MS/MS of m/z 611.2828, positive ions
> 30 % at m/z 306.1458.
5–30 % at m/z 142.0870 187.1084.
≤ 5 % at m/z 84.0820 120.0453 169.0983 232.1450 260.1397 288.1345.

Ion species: [2M+H]+. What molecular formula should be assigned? C15H19N3O4. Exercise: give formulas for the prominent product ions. 306.1458 C15H20N3O4+; 232.1450 C13H18N3O+; 187.1084 C8H15N2O3+; 142.0870 C7H12NO2+; 120.0453 C7H6NO+. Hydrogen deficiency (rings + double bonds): 8. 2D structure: N(C(=O)Cc1cccnc1)C1CCCCN(CC(=O)O)C1=O. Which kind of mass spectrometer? Bruker timsTOF Pro 2. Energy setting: stepped 20/40/60 eV. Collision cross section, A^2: 227.8.
